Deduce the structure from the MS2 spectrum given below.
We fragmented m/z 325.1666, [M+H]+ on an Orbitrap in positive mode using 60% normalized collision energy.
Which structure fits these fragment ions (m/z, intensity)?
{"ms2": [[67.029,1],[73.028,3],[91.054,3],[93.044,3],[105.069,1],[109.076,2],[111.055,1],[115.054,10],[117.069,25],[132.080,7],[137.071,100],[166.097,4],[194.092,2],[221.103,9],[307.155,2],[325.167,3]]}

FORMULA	C18H20N4O2
SMILES	O=C(c1cc(N2CCOCC2)ncn1)N1CCc2ccccc2C1
